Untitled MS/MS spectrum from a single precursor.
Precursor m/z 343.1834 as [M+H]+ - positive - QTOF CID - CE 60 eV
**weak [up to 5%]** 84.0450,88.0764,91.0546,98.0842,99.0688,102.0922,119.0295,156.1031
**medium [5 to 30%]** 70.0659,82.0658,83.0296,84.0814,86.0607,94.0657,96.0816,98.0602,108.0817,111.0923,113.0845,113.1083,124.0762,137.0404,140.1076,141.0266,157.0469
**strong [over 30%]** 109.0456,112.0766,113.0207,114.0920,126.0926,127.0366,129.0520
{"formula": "C17H24F2N2O3", "smiles": "N1(CCOC)CCCN(C(=O)C(C)Oc2ccc(F)c(F)c2)CC1", "name": "2-(3,4-difluorophenoxy)-1-[4-(2-methoxyethyl)-1,4-diazepan-1-yl]propan-1-one"}
